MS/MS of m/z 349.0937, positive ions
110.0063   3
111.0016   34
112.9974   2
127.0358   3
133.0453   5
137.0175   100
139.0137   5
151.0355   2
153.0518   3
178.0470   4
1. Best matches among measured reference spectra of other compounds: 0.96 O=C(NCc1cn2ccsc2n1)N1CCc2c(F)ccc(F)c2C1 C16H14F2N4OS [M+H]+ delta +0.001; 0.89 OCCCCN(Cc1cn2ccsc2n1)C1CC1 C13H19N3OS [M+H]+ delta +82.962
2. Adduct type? [M+H]+
3. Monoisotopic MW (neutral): 348.0856
4. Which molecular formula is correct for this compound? C16H14F2N4OS
5. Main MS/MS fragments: 178.0470 C10H6F2N+, 153.0518 C9H7F2+, 133.0453 C9H6F+, 127.0358 C7H5F2+
6. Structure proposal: O=C(NCc1cn2ccsc2n1)N1CCc2c(F)cc(F)cc2C1
7. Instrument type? Bruker timsTOF Pro 2
8. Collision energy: 60 eV
9. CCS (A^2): 181.5
